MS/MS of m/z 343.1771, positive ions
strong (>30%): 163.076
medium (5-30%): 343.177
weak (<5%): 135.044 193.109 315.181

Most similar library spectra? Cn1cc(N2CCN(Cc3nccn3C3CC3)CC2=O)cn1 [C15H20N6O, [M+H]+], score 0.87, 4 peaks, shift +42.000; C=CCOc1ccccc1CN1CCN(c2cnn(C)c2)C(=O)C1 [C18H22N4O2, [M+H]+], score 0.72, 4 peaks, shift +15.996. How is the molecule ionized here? [M+H]+. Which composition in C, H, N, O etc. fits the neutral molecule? C18H22N4O3. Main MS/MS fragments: 315.181 C17H23N4O2+; 163.076 C10H11O2+. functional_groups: lactam; tertiary amine; benzene ring; piperazine; pyrazole. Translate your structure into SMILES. Cn1cc(N2CCN(Cc3cccc4c3OCCCO4)CC2=O)cn1. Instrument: Bruker timsTOF Pro 2. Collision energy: 20 eV. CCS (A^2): 185.7.
